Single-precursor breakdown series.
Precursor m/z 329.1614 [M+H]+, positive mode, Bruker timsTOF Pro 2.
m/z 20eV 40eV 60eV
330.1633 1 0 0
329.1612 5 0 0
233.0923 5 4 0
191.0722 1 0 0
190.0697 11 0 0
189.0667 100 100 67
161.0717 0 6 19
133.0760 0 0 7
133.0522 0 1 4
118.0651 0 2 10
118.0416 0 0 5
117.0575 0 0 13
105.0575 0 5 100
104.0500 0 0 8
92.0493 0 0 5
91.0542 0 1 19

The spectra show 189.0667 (C10H9N2O2+) as the strongest signal at low energy, with 105.0575 (C7H7N+) taking its place at high energy.
- Peak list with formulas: 189.0667 C10H9N2O2+, 161.0717 C9H9N2O+, 117.0575 C8H7N+, 105.0575 C7H7N+, 91.0542 C7H7+
- Which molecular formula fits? C17H20N4O3
- Enter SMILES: Cc1cc(C)n(CCOC(=O)c2ccc(N3CCNC3=O)cc2)n1
